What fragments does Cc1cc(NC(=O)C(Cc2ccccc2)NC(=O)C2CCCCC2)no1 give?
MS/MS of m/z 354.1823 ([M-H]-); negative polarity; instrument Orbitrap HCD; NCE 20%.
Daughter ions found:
above 30% of base peak: m/z 244.107; 312.170; 97.040
5-30%: m/z 256.132; 354.180
below 5%: m/z 153.053; 227.081; 165.102
